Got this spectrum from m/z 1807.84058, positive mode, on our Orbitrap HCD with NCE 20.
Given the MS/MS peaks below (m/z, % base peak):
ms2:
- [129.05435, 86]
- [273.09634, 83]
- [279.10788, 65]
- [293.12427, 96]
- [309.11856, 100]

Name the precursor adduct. [M+H]+
Which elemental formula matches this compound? C82H134O43
Which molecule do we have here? Clematichinenoside AR
Enter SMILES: CC1OC(OCC2OC(OC3C(CO)OC(OC4COC(OC5C(O)C(C)OC(OC6C(OC7CCC8(C)C(CCC9(C)C8CC=C8C%10CC(C)(C)CCC%10(C(=O)OC%10OC(COC%11OC(CO)C(OC%12OC(C)C(O)C(O)C%12O)C(O)C%11O)C(O)C(O)C%10O)CCC89C)C7(C)C)OCC(O)C6O)C5O)C(O)C4O)C(O)C3O)C(O)C(O)C2O)C(O)C(O)C1O
Which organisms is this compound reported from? Clematis chinensis
